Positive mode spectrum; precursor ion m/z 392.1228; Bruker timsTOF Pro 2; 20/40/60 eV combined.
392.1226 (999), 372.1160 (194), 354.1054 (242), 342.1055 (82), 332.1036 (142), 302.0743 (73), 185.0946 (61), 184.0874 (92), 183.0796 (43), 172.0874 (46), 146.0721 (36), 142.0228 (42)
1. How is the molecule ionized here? [M+H]+
2. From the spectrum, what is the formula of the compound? C19H16F3N3O3
3. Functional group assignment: amide, phenol, benzene ring, imidazole, trifluoromethyl
4. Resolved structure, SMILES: c1c(O)ccc(C(F)(F)F)c1C(=O)Nc1ccc2[nH]c(C3CCCO3)nc2c1
